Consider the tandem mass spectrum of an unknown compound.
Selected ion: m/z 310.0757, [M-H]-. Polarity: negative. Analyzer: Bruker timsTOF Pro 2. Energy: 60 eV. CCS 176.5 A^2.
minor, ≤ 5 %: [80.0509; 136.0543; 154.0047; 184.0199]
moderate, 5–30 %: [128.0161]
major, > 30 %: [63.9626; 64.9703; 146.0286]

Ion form [M-H]-; neutral M computed as 310.0757 + 1.0073 = 311.0830.
Filtering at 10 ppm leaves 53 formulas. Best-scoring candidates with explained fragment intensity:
C14H17NO5S +0.7 ppm, 98%
C9H18ClN5O3S +3.5 ppm, 100%
C8H18N5O4PS +4.1 ppm, 100%
C12H14FN5O2S -7.2 ppm, 100%
Parsimony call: C14H17NO5S (+0.7 ppm, RDBE 7) beats C9H18ClN5O3S, which covers the fragments equally but needs more heteroatom kinds.
Observed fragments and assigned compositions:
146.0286 C5H8NO2S-, loss of C9H8O3
128.0161 C5H6NOS-, loss of C9H10O4
80.0509 C5H6N-, loss of C9H10O5S
64.9703 HO2S-, loss of C14H15NO3
63.9626 O2S-, loss of C14H16NO3
Matched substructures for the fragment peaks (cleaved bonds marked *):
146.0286 *S(=O)(=O)NC1C=CCC1
80.0509 *NC1C=CCC1
This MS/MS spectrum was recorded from COCc1cc(C(=O)O)cc(S(=O)(=O)NC2C=CCC2)c1, which has the formula C14H17NO5S.
